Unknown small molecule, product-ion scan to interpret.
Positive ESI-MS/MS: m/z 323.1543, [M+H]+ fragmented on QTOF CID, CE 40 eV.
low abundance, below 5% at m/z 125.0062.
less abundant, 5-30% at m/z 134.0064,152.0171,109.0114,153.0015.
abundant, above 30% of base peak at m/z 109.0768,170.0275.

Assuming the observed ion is [M+H]+, M is 323.1543 - 1.0073 = 322.1470 Da.
Exam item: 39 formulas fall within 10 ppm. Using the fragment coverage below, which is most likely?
C12H23FN4O3S -1.4 ppm, 91%
C15H22N4O2S +2.1 ppm, 100%
C10H23ClN8S +4.8 ppm, 91%
C11H22N4O7 -5.7 ppm, 100%
Tie-break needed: C15H22N4O2S = C11H22N4O7 on fragment coverage. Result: C15H22N4O2S (+2.1 ppm, RDBE 7).
Going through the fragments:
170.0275 C7H8NO2S+, loss of C8H15N3
153.0015 C7H5O2S+, loss of C8H18N4
152.0171 C7H6NOS+, loss of C8H17N3O
134.0064 C7H4NS+, loss of C8H19N3O2
125.0062 C6H5OS+, loss of C9H18N4O
109.0768 C6H9N2+, loss of C9H14N2O2S
109.0114 C6H5S+, loss of C9H18N4O2
Substructures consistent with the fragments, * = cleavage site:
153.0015 *Cc1ccccc1S(*)(=O)=O
109.0768 *Cc1c(C)n[nH]c1C
Assigned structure c1cccc(S(=O)(=O)N(C)C)c1CNCc1c(C)n[nH]c1C; molecular formula C15H22N4O2S.
